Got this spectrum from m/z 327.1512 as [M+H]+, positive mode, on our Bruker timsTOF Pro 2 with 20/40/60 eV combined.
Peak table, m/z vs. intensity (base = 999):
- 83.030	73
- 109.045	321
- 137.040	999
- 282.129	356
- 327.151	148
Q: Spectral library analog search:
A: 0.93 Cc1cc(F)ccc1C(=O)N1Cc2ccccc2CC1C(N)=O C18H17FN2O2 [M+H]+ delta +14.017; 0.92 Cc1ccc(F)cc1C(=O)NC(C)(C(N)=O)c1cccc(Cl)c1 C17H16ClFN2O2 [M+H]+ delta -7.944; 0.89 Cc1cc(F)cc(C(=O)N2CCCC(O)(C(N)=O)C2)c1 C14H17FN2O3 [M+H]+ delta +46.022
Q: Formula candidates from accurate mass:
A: C13H25Cl2FN4 (-0.3 ppm), C20H23O2P (+1.1 ppm), C10H21F2N6O2P (+2.3 ppm), C19H19FN2O2 (+2.7 ppm), C22H18N2O (+6.2 ppm); 45 CHNOPSFCl formulas within 10 ppm
Q: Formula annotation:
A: C19H19FN2O2
Q: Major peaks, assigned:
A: 282.129 C18H17FNO+, 137.040 C8H6FO+, 109.045 C7H6F+
Q: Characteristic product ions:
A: 109.045 = fluorobenzyl
Q: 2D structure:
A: Cc1ccc(F)c(C(=O)N2CCC(C(N)=O)(c3ccccc3)C2)c1
